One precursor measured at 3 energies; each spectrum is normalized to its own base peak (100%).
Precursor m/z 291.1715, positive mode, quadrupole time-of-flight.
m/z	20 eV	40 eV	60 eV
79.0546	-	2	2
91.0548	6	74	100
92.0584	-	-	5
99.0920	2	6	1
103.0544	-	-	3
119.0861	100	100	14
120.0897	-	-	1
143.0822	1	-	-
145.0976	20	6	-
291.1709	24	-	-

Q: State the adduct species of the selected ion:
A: [M+H]+
Q: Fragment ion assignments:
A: 145.0976 C6H13N2O2+; 119.0861 C9H11+
Q: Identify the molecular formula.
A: C16H22N2O3
Q: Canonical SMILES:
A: C1CN(C(=O)C(C)(C)c2ccccc2)CCN1CC(=O)O
